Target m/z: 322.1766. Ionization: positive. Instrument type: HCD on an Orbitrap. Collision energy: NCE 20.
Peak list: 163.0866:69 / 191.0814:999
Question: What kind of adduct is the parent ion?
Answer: [M+H]+
Question: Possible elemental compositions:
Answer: C16H29ClFNS (0.0 ppm), C16H23N3O4 (+1.5 ppm), C17H19N7 (-2.7 ppm), C19H22F3N (-3.5 ppm), C11H24ClN7O2 (+4.1 ppm); 13 CHNOPSFCl formulas within 5 ppm
Question: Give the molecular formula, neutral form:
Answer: C16H23N3O4
Question: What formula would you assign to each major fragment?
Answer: 191.0814 C10H11N2O2+; 163.0866 C9H11N2O+
Question: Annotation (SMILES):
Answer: CC(C)CC(NC(=O)Cn1nc2c(cc1=O)CCCC2)C(=O)O
